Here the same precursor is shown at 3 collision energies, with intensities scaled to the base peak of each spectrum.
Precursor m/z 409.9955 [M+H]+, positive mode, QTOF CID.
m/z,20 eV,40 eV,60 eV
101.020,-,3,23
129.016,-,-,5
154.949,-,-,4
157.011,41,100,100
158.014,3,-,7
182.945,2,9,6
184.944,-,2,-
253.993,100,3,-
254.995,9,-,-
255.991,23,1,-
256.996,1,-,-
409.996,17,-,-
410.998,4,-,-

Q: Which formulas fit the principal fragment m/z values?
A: 157.011 C7H3F2O2+, 101.020 C5H3F2+
Q: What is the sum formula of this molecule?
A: C16H10BrF2N3O3
Q: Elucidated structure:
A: n1oc(-c2cccc(Br)c2)nc1CNC(=O)c1c(O)cc(F)cc1F
